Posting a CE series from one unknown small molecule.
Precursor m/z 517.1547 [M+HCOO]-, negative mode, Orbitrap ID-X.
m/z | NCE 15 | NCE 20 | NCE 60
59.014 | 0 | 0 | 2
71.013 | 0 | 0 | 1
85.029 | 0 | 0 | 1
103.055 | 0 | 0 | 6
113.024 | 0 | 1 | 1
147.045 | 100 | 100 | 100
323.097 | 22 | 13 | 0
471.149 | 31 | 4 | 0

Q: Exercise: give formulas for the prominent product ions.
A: 471.149 C21H27O12-, 323.097 C12H19O10-, 147.045 C9H7O2-
Q: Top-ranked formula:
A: C21H28O12
Q: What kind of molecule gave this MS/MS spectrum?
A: Cinnamic acid esters
Q: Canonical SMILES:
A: O=C(C=Cc1ccccc1)OC1C(CO)OC(CO)(OC2OC(CO)C(O)C(O)C2O)C1O
